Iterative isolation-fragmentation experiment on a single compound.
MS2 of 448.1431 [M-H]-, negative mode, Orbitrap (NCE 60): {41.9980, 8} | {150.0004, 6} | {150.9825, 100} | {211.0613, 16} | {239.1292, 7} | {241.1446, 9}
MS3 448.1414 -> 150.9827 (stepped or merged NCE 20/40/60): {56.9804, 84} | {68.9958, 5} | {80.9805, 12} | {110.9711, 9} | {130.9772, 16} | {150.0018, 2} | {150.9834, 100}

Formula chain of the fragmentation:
C21H21F3N5OS- -(C16H19N5O)-> C5H2F3S-
FORMULA	C21H22F3N5OS
SMILES	O=C(c1ccc(C(F)(F)F)s1)N1CCC2(C1)Nc1cccnc1N=C2NC1CCCC1
